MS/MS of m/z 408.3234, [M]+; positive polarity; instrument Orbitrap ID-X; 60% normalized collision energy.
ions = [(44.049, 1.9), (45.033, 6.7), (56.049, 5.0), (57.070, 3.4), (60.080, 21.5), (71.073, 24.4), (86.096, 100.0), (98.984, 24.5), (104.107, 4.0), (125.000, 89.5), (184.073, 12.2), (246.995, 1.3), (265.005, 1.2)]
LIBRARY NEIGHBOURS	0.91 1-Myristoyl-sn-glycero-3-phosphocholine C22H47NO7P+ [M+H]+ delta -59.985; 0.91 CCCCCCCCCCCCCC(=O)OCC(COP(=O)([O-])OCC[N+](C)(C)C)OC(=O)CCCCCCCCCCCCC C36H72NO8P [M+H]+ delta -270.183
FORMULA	C21H47NO4P+
FRAGMENTS	125.000 C2H6O4P+, 98.984 H4O4P+, 86.096 C5H12N+
NP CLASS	Fatty acids > Glycerophospholipids
SMILES	CCCCCCCCCCCCCCCCOP(=O)(O)OCC[N+](C)(C)C
NAME	Miltefosine
REPORTED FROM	Xenorhabdus nematophila, Carica papaya
